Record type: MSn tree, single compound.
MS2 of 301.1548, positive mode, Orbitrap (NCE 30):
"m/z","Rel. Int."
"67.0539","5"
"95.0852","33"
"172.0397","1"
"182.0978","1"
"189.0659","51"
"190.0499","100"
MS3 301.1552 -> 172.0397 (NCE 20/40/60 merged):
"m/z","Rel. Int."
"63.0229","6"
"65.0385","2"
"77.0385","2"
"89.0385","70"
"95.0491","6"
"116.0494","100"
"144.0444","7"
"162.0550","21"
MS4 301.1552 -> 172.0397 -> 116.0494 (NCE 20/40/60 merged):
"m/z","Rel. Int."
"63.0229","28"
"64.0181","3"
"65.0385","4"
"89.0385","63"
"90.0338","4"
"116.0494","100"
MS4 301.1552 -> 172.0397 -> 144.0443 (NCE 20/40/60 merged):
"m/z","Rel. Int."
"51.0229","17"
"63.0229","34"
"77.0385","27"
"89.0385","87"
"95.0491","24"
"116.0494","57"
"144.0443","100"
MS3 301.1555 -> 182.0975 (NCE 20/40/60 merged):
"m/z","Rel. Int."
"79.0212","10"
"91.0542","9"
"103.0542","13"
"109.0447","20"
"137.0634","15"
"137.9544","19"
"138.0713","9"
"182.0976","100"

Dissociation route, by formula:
C17H21N2O3+ -(C7H15NO)-> C10H6NO2+ -(C2O2)-> C8H6N+
C17H21N2O3+ -(C7H15NO)-> C10H6NO2+ -(CO)-> C9H6NO+
- Ion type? [M+H]+
- What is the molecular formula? C17H20N2O3
- Give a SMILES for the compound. O=C(NC1CCC(CO)CC1)c1coc(-c2ccccc2)n1
